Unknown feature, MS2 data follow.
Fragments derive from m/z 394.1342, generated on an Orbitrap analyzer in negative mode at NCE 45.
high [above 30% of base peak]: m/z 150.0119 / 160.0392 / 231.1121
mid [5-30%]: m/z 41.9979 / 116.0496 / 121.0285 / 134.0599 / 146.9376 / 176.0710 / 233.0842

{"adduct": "[M-H]-", "formula": "C20H21N5O2S", "smiles": "O=C(CNC(=O)c1ccccc1)NC1CCN(c2nc3cccnc3s2)CC1"}
